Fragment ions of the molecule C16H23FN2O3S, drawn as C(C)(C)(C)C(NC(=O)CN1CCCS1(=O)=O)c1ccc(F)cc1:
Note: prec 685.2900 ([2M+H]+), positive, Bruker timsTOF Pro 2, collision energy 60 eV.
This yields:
big peaks (over 30%) at m/z 109.045, 123.061, 134.027, 165.108.
mid-size peaks (5 to 30%) at m/z 179.049.
